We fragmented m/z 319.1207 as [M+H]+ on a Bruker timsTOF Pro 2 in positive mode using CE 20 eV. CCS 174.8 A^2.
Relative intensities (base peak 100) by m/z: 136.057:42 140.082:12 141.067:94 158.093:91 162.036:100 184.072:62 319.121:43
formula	C15H15FN4O3
smiles	O=C(NCCCN1C(=O)CNC1=O)c1cc2c(F)cccc2[nH]1
